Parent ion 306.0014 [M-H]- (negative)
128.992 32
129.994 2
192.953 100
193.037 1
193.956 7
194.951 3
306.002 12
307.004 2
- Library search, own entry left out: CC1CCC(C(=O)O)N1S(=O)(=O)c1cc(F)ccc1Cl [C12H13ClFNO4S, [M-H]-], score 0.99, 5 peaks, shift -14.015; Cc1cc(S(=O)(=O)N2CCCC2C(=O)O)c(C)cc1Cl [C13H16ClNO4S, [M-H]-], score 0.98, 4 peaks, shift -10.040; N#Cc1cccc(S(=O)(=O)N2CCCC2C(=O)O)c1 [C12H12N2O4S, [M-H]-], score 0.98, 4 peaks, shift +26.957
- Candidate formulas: C11H11ClFNO4S (+1.8 ppm), C11H14ClNO3S2 (-5.5 ppm), C9H8ClF2N5OS (-6.3 ppm); 70 CHNOPSFCl formulas within 10 ppm
- Identify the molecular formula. C11H11ClFNO4S
- Which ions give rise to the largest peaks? 192.953 C6H3ClFO2S-, 128.992 C6H3ClF-
- What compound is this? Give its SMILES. O=C(O)C1CCCN1S(=O)(=O)c1ccc(F)c(Cl)c1
- Library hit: 1-(3-chloro-4-fluorobenzenesulfonyl)pyrrolidine-2-carboxylic acid
- Instrument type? Bruker timsTOF Pro 2
- Collision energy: stepped 20/40/60 eV
- Collision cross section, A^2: 161.3
